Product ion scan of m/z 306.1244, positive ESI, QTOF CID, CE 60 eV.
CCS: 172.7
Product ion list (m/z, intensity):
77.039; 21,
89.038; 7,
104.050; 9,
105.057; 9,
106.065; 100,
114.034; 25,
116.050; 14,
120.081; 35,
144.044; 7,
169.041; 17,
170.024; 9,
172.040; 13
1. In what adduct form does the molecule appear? [M+H]+
2. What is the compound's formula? C18H15N3O2
3. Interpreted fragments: 170.024 C10H4NO2+; 169.041 C10H5N2O+; 120.081 C8H10N+; 106.065 C7H8N+; 77.039 C6H5+
4. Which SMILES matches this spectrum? CN(Cc1nc2c(oc3ccccc32)c(=O)[nH]1)c1ccccc1
